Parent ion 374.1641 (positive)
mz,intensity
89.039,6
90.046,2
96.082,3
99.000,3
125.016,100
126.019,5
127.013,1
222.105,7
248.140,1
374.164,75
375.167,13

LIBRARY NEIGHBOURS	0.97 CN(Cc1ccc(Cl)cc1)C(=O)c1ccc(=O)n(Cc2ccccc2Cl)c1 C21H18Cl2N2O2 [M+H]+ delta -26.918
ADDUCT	[M+H]+
NEUTRAL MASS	373.1557
CANDIDATE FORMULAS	C14H28FNO7S (-0.6 ppm), C18H29ClNO3P (-1.4 ppm), C20H24ClN3O2 (+3.0 ppm), C10H22ClF2N9O2 (+4.1 ppm), C18H23ClF3N3 (+9.5 ppm); 73 CHNOPSFCl formulas within 10 ppm
FORMULA	C20H24ClN3O2
FRAGMENTS	222.105 C13H17ClN+, 125.016 C7H6Cl+, 96.082 C6H10N+, 89.039 C7H5+
DIAGNOSTIC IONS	125.016 = chlorobenzyl
SMILES	O=C(NCC1CCN(Cc2ccccc2Cl)CC1)c1cc(C2CC2)no1
INSTRUMENT	Bruker timsTOF Pro 2
COLLISION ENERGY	20/40/60 eV combined
CCS	195.6
